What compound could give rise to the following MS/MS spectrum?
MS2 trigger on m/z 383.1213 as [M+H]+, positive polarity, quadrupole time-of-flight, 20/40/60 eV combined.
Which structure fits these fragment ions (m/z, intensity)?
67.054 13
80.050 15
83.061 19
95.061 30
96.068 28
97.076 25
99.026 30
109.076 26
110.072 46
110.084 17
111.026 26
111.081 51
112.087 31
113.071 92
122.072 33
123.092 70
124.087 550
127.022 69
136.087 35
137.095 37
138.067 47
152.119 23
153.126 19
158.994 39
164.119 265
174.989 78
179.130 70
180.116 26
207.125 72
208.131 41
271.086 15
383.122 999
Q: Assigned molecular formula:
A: C16H22N4O3S2
Q: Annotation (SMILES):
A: Cc1cc(N2CCCC(NS(=O)(=O)c3cc(C)c(C)s3)C2=O)n(C)n1
